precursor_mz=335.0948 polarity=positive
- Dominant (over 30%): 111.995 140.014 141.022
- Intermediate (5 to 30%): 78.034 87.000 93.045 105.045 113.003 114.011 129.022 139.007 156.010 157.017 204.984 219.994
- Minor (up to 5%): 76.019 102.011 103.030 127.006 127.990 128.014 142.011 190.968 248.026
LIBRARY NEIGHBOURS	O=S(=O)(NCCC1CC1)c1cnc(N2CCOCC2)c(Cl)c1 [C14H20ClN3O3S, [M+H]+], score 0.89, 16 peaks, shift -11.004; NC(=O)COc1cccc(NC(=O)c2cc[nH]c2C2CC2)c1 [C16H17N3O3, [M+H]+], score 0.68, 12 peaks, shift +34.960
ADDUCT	[M+H]+
NEUTRAL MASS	334.0866
FORMULA	C12H19ClN4O3S
GROUPS	amide, sulfonamide, pyridine, aryl chloride
SMILES	CCCNC(=O)CNS(=O)(=O)c1cnc(NCC)c(Cl)c1
NAME	2-[5-chloro-6-(ethylamino)pyridine-3-sulfonamido]-N-propylacetamide
INSTRUMENT	Bruker timsTOF Pro 2
COLLISION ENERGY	60 eV
CCS	181.5
